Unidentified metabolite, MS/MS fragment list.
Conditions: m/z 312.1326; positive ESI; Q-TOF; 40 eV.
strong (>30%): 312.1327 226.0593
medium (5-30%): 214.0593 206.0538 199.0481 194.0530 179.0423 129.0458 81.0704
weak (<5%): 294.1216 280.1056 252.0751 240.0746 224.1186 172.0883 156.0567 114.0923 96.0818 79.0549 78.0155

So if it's [M+H]+, the molecule itself is 312.1326 - 1.0073 = 311.1253 Da.
Accurate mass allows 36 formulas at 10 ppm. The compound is C15H16F3N3O (+2.5 ppm, 8 rings plus double bonds).
Breaking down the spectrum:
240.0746 C11H9F3N3+, loss of C4H8O
226.0593 C10H7F3N3+, loss of C5H10O
214.0593 C9H7F3N3+, loss of C6H10O
199.0481 C9H6F3N2+, loss of C6H11NO
81.0704 C6H9+, loss of C9H8F3N3O
Portions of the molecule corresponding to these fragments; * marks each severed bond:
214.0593 *N(*)c1nc(C(F)(F)F)nc2ccccc12
199.0481 *c1nc(C(F)(F)F)nc2ccccc12
Match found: C15H16F3N3O / OCC1CCCN(c2nc(C(F)(F)F)nc3ccccc23)C1
